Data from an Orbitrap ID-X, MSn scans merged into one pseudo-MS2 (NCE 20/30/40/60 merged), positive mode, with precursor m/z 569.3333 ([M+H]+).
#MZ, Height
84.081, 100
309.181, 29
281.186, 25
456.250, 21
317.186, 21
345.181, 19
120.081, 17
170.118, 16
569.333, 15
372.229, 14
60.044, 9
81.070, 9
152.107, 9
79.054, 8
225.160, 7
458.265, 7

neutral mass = 568.3261
formula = C31H44N4O6
precursor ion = C31H45N4O6+
fragments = 458.265 C25H36N3O5+; 456.250 C25H34N3O5+; 120.081 C8H10N+; 84.081 C5H10N+; 81.070 C6H9+; 79.054 C6H7+
rdbe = 12
smiles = CC(C)CC1NC(=O)C(Cc2ccccc2)NC(=O)C(CCCCCC(=O)C2CO2)NC(=O)C2CCCCN2C1=O
